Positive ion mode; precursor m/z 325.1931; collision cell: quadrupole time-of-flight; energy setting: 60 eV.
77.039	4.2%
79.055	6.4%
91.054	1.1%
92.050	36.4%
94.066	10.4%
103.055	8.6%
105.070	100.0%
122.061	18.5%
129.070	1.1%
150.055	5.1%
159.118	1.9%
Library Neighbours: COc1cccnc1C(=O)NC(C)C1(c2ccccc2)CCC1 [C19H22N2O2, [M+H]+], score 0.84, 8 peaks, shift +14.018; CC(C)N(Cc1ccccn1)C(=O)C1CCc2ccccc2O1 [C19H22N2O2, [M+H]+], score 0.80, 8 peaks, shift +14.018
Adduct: [M+H]+
Candidate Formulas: C10H25FN8OS (+0.7 ppm), C18H29O3P (+1.2 ppm), C20H24N2O2 (+6.3 ppm); 28 CHNOPSFCl formulas within 10 ppm
Formula: C20H24N2O2
Smiles: Cc1cccc(C2(NC(=O)Cn3cccc(C)c3=O)CCCC2)c1
Name: 2-(3-methyl-2-oxo-1,2-dihydropyridin-1-yl)-N-[1-(3-methylphenyl)cyclopentyl]acetamide
